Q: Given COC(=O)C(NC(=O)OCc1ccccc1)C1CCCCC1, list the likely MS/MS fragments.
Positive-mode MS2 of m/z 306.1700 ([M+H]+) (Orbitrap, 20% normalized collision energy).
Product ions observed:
{"m_z": [91.054,202.159,262.180], "ab": [100,10,14], "ion": ["C7H7+","C14H20N+","C16H24NO2+"]}
